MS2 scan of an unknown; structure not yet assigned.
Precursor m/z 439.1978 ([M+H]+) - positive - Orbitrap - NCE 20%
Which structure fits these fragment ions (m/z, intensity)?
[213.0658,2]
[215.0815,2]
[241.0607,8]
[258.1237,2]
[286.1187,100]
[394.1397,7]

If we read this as [M+H]+, the neutral should be 439.1978 - 1.0073 = 438.1905 Da.
88 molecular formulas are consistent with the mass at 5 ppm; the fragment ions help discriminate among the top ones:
C22H32FN2O2PS -0.2 ppm, 98%
C23H26N4O5 +0.5 ppm, 100%
C21H28F2N4O2S +1.0 ppm, 100%
C16H26N10O3S -1.1 ppm, 100%
Tie-break: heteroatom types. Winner C23H26N4O5 (+0.5 ppm, RDBE 13); runner-up C16H26N10O3S needs more element kinds.
Consistent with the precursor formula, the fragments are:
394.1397 C21H20N3O5+, loss of dimethylamine or ethylamine (C2H7N)
286.1187 C15H16N3O3+, loss of C8H11NO2
241.0607 C13H9N2O3+, loss of C10H18N2O2
Candidate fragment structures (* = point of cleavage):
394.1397 *C(=O)CCc1nc2ccccc2n(CC(=O)Nc2cc(OC)cc(OC)c2)c1=O
286.1187 *C(=O)Cn1c(=O)c(CCC(=O)NCC)nc2ccccc21
241.0607 *C(=O)CCc1nc2ccccc2n(CC(*)=O)c1=O
Identification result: 3-(4-{[(3,5-DIMETHOXYPHENYL)CARBAMOYL]METHYL}-3-OXO-3,4-DIHYDROQUINOXALIN-2-YL)-N-ETHYLPROPANAMIDE (C23H26N4O5) with SMILES N(CC)C(=O)CCc1nc2ccccc2n(CC(=O)Nc2cc(OC)cc(OC)c2)c1=O.
